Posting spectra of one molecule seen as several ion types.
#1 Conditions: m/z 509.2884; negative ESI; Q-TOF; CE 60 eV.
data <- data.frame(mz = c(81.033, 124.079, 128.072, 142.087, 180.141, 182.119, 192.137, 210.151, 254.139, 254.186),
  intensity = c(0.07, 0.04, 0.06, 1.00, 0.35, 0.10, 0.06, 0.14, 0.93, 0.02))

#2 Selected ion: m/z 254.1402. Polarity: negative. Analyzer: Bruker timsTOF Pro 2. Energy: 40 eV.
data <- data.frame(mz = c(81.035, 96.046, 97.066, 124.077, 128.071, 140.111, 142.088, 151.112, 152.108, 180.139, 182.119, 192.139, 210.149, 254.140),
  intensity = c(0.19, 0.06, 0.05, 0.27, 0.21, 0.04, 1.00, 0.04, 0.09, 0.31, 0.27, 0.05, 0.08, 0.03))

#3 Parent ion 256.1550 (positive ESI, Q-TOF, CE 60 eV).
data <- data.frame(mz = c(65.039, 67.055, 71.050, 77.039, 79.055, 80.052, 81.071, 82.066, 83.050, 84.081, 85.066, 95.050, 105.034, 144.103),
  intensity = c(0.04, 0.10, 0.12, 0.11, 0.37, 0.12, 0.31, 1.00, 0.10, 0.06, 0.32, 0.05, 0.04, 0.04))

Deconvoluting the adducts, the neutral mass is 255.1478 from 509.2884 as [2M-H]-; 255.1475 from 254.1402 as [M-H]-; 255.1477 from 256.1550 as [M+H]+.
FORMULA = C13H21NO4
FRAGMENTS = from the [M+H]+ precursor, 85.066 C5H9O+, 82.066 C5H8N+, 81.071 C6H9+, 79.055 C6H7+, 71.050 C4H7O+
SMILES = O=C(O)CC1CCN(C(=O)CC2CCCO2)CC1
